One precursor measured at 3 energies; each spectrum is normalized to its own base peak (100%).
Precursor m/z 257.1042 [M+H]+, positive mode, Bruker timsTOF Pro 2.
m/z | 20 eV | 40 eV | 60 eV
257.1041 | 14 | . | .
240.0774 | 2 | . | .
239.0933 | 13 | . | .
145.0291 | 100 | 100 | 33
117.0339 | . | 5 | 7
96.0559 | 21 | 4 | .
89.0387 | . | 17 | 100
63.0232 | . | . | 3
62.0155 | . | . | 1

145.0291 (C9H5O2+) rules the low-energy spectrum, and 89.0387 (C7H5+) rules the high-energy one.
Question: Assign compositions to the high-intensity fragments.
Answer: 239.0933 C13H11N4O+, 145.0291 C9H5O2+, 96.0559 C4H6N3+, 89.0387 C7H5+
Question: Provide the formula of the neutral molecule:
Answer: C13H12N4O2
Question: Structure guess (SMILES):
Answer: Cn1cnc(CNC(=O)c2coc3ccccc23)n1
